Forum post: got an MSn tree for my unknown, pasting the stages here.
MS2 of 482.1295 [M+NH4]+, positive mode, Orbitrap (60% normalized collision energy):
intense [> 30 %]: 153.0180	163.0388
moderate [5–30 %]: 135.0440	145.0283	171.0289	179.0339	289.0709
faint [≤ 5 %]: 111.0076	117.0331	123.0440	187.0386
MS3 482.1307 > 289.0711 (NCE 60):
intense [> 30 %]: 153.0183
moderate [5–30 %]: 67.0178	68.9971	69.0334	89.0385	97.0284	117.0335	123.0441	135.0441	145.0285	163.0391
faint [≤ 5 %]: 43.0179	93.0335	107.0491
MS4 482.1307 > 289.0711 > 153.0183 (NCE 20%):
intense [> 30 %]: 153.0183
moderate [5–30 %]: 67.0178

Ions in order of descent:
C21H24NO12+ -(C6H11NO6)-> C15H13O6+ -(C8H8O2)-> C7H5O4+
formula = C21H20O12
smiles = O=C1CC(c2ccc(O)c(O)c2)Oc2cc(OC3OC(C(=O)O)C(O)C(O)C3O)cc(O)c21
name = Eriodictyol 7-O-glucuronide
